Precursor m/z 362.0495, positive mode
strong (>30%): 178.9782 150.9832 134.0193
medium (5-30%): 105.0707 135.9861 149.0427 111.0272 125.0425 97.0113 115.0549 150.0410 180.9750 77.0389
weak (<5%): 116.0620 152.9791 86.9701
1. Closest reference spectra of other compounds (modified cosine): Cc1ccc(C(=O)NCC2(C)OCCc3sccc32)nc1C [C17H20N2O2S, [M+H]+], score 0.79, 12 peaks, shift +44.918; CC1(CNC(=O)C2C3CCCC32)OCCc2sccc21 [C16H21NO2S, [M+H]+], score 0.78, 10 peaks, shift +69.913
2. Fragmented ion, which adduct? [M+H]+
3. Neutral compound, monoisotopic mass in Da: 361.0418
4. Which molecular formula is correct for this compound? C15H14F3NO2S2
5. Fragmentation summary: 178.9782 C6H2F3OS+; 150.9832 C5H2F3S+; 125.0425 C7H9S+
6. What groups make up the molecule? amide; thiophene; trifluoromethyl
7. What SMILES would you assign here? CC1(CNC(=O)c2ccsc2C(F)(F)F)OCCc2sccc21
8. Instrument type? Bruker timsTOF Pro 2
9. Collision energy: 60 eV
10. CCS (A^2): 168.7
